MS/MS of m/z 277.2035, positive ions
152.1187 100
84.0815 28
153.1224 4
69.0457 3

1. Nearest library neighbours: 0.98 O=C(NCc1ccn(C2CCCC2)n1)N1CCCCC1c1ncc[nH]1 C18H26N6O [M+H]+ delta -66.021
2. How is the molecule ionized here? [M+H]+
3. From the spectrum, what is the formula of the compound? C15H24N4O
4. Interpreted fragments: 152.1187 C8H14N3+; 84.0815 C5H10N+; 69.0457 C3H5N2+
5. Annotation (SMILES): O=C(NC1CCCCC1)N1CCCCC1c1ncc[nH]1
6. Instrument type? Bruker timsTOF Pro 2
7. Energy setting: 20 eV
8. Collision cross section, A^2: 252.7
